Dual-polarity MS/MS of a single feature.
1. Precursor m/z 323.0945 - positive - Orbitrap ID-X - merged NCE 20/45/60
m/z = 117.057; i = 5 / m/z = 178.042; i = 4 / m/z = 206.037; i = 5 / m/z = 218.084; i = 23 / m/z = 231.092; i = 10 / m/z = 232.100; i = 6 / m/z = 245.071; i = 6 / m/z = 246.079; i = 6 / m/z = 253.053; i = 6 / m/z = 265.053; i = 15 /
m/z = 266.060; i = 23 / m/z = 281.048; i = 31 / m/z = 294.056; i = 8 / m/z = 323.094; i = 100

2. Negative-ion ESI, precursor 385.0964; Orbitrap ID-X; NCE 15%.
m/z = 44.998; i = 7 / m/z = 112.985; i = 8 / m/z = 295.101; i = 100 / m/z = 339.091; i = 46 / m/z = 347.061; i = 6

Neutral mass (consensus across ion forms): 340.0978 from 323.0945 as [M+H-H2O]+; 340.0982 from 385.0964 as [M+HCOO]-
- Which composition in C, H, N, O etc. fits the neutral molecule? C19H17ClN2O2
- Assign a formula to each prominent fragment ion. from the [M+H-H2O]+ precursor, 294.056 C17H11ClN2O+, 281.048 C16H10ClN2O+, 265.053 C16H10ClN2+, 231.092 C16H11N2+, 218.084 C15H10N2+
- Canonical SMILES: CCCN1C(=O)C(O)(c2c[nH]c3ccccc23)c2cc(Cl)ccc21
